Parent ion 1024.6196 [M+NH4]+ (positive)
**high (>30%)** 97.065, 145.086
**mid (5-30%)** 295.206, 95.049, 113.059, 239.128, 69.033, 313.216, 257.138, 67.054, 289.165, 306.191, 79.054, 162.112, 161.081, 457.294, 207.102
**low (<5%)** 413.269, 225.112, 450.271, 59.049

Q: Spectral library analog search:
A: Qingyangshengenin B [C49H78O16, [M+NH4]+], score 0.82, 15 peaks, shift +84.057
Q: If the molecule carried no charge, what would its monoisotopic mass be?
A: 1006.5865
Q: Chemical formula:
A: C54H86O17
Q: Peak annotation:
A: 145.086 C7H13O3+; 97.065 C6H9O+; 95.049 C6H7O+
Q: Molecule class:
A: Steroids and steroid derivatives / Steroidal glycosides
Q: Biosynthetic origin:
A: Terpenoids; Steroids; Pregnane steroids
Q: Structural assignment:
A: CC=C(C)C(=O)OC1CC2C(CC=C3CC(OC4CC(OC)C(OC5CC(OC)C(OC6CC(OC)C(OC7CC(OC)C(O)C(C)O7)C(C)O6)C(C)O5)C(C)O4)CCC32C)C2(O)CCC(C(C)=O)C12C
Q: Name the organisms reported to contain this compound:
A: Hoodia gordonii
Q: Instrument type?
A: Orbitrap ID-X
Q: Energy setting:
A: stepped or merged NCE 15/20/60
